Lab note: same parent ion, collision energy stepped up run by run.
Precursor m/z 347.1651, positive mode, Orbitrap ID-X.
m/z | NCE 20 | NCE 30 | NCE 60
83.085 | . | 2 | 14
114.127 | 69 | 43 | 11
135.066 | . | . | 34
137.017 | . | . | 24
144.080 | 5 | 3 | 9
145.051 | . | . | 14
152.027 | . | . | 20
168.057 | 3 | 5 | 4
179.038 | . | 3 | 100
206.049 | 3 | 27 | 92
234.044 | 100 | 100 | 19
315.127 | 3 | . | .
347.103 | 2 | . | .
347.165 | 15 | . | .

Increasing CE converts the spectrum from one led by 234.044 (C9H8N5OS+) to one led by 179.038 (C7H7N4S+).
What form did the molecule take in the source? [M+H]+. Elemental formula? C16H22N6OS. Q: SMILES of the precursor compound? CN(C1CCCCC1)C(c1cnn(C)c1)c1sc2ncnn2c1O. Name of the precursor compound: 5-[[cyclohexyl(methyl)amino](1-methyl-1H-pyrazol-4-yl)methyl][1,3]thiazolo[3,2-b][1,2,4]triazol-6-ol.
